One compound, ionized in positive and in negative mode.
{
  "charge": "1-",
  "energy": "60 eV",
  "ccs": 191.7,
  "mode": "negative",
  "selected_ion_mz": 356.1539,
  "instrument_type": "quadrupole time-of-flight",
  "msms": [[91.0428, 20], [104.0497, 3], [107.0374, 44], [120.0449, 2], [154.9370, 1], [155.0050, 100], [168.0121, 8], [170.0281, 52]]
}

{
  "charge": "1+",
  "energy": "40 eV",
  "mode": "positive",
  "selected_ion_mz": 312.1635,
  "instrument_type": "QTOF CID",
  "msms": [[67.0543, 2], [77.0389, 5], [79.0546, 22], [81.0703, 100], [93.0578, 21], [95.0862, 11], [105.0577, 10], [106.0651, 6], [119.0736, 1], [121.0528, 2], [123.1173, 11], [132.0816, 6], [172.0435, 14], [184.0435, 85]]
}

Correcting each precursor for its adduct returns 311.1557 from 356.1539 as [M+HCOO]-, 311.1562 from 312.1635 as [M+H]+.
FORMULA: C16H25NO3S
FRAGMENTS: from the [M+HCOO]- precursor, 170.0281 C7H8NO2S-, 168.0121 C7H6NO2S-, 155.0050 C6H5NO2S-, 91.0428 C6H5N-
SMILES: CS(=O)(=O)c1ccc(NCCCC2CCCCC2O)cc1
